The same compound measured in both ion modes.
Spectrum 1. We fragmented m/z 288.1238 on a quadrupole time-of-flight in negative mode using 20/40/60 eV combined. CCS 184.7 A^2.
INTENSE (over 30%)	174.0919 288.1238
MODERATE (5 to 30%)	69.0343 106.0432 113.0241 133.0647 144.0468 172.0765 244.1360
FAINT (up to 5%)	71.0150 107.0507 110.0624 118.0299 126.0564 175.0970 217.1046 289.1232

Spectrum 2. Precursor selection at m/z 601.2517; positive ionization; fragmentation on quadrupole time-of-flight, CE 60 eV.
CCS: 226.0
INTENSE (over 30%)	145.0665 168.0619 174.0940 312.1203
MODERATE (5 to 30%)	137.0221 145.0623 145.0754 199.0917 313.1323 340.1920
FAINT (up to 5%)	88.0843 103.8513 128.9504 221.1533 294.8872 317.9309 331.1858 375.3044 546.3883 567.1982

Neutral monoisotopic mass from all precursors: 289.1311 from 288.1238 as [M-H]-, 289.1312 from 601.2517 as [2M+Na]+.
Formula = C16H19NO4
Fragments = from the [2M+Na]+ precursor, 312.1203 C16H19NNaO4+; 168.0619 C6H11NNaO3+; 145.0665 C10H9O+; 137.0221 C5H6NaO3+
Smiles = CC(c1cc2ccccc2o1)N(C)C(=O)CCCC(=O)O
